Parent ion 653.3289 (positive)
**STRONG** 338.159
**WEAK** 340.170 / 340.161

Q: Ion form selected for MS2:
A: [2M+Na]+
Q: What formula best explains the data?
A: C16H21N5O2
Q: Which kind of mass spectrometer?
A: Bruker timsTOF Pro 2
Q: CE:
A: 40 eV
Q: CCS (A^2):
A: 254.8
